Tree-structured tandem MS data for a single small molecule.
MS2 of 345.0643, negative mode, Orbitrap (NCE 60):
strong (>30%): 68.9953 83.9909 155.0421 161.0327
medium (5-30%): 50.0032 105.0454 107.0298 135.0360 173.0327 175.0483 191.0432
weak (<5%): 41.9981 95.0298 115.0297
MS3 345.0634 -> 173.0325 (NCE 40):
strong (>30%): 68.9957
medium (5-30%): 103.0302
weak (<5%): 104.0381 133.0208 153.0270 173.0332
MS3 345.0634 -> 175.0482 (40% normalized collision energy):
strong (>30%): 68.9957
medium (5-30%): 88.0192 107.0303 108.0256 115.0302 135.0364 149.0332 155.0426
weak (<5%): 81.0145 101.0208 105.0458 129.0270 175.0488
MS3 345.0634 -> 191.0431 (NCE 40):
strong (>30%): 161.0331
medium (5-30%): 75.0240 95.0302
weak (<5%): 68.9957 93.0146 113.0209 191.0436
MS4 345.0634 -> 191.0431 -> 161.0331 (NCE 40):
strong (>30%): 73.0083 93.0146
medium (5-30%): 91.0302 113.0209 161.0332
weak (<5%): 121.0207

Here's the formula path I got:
C13H12F3N4O2S- -(C6H8N2O2S)-> C7H4F3N2-
C13H12F3N4O2S- -(C6H6N2O2S)-> C7H6F3N2-
{"adduct": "[M-H]-", "formula": "C13H13F3N4O2S", "smiles": "O=C(Cn1nc(C(F)(F)F)c2c1CCOC2)NCc1nccs1", "name": "N-[(1,3-thiazol-2-yl)methyl]-2-[3-(trifluoromethyl)-1H,4H,6H,7H-pyrano[4,3-c]pyrazol-1-yl]acetamide"}
